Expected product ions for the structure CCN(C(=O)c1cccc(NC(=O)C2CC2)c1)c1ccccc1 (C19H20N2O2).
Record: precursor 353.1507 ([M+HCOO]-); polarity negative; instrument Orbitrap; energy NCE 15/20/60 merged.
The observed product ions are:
+++ (>30%) at m/z 44.9977 307.1452.
++ (5-30%) at m/z 168.0811 239.1182.
+ (<5%) at m/z 122.0241 159.0683 185.0713 213.1025 236.1073.
